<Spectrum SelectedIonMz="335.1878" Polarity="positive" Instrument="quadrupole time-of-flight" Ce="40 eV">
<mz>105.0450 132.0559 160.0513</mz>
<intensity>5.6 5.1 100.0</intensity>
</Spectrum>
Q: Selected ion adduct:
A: [M+H]+
Q: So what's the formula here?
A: C20H22N4O
Q: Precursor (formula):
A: C20H23N4O+
Q: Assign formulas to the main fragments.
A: 160.0513 C8H6N3O+; 132.0559 C7H6N3+
Q: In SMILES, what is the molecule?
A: Cc1ccccc1C1CC(C)N(C(=O)c2c(C)nn3cccnc23)C1
